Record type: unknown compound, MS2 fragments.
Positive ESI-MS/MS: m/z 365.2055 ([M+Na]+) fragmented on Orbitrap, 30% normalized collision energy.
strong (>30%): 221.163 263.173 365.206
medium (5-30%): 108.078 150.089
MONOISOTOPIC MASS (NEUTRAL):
342.2155
Best-matching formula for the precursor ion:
C17H30N2NaO5+
Key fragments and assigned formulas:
263.173 C13H24N2NaO2+; 221.163 C11H22N2NaO+; 150.089 C7H13NNaO+; 108.078 C5H11NNa+
Calculated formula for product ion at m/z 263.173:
C13H24N2NaO2+
What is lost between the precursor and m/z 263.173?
C4H6O3
Formula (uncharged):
C17H30N2O5
RDB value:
4
Chemical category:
Organoheterocyclic compounds > Epoxides > Oxirane carboxylic acids and derivatives
Substructure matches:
ester, amide, epoxide
Candidate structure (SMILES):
CCOC(=O)C1OC1C(=O)NC(CC(C)C)C(=O)NCCC(C)C
Identified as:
Aloxistatin
